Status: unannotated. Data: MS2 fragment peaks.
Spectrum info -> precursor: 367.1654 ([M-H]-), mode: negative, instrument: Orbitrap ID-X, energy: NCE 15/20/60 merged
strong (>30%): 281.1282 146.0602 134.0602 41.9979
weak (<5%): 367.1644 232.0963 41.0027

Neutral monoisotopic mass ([M-H]-): 367.1654 + 1.0073 = 368.1727 Da
32 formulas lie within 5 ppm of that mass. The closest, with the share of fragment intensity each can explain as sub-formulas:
C16H25ClN6O2 -0.2 ppm, 100%
C21H24N2O4 -2.5 ppm, 100%
C17H20N8O2 +4.8 ppm, 100%
C21H24N2O4 and C17H20N8O2 tie on the fragments. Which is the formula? C21H24N2O4 (-2.5 ppm, RDBE 11).
Main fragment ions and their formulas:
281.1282 C17H17N2O2-, loss of C4H6O2
146.0602 C9H8NO-, loss of C12H15NO3
134.0602 C8H8NO-, loss of C13H15NO3
41.9979 CNO-, loss of C20H23NO3; cyanate
Structural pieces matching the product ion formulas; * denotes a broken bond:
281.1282 *NC(=O)C(Cc1ccccc1)NC(=O)c1ccc(C)cc1
134.0602 *NC(=O)c1ccc(C)cc1
Final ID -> c1cc(C(=O)NC(Cc2ccccc2)C(=O)NCCC(=O)OC)ccc1C | C21H24N2O4
Which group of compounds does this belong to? Peptidomimetics / Hybrid peptides
